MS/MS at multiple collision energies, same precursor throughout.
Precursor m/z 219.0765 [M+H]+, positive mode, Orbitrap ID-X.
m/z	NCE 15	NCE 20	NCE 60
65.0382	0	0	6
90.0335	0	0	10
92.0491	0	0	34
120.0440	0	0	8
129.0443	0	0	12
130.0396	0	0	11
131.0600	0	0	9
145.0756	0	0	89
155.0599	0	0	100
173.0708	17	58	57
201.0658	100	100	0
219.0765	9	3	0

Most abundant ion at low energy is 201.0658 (C11H9N2O2+); at high energy it is 155.0599 (C10H7N2+).
- Which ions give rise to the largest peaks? 201.0658 C11H9N2O2+, 173.0708 C10H9N2O+, 155.0599 C10H7N2+, 145.0756 C9H9N2+, 129.0443 C8H5N2+
- Which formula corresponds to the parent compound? C11H10N2O3
- Putative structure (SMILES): O=C(O)CCc1nc2ccccc2[nH]c1=O
